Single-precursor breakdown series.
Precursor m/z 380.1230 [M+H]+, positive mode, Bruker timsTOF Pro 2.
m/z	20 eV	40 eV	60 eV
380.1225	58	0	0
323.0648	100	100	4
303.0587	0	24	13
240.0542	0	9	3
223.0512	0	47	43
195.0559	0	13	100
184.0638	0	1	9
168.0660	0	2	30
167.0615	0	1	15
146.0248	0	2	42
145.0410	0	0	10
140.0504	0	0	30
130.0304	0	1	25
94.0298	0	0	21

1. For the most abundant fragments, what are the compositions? 323.0648 C15H10F3N2O3+; 303.0587 C15H9F2N2O3+; 140.0504 C7H7FNO+
2. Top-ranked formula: C18H16F3N3O3
3. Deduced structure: O=C(Nc1ccccc1C(=O)NC1CC1)c1ccnc(OCC(F)(F)F)c1
